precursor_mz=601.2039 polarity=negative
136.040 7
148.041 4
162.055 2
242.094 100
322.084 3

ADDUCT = [2M-H]-
FORMULA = C15H15N3O4
SMILES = O=C(O)COc1cccc(C(=O)N2CCc3[nH]ncc3C2)c1
INSTRUMENT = Bruker timsTOF Pro 2
COLLISION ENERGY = 60 eV
CCS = 232.9
